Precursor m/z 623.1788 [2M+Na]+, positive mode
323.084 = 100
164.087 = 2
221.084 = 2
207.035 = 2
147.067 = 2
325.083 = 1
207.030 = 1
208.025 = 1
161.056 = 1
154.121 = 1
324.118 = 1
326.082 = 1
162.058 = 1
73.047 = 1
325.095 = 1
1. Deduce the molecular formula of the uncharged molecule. C13H17FN2O3S
2. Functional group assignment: amide, sulfonamide, benzene ring, pyrrolidine, aryl fluoride
3. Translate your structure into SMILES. CNS(=O)(=O)CC(=O)N1CCCC1c1cccc(F)c1
4. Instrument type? Bruker timsTOF Pro 2
5. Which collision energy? 60 eV
6. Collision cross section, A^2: 235.3
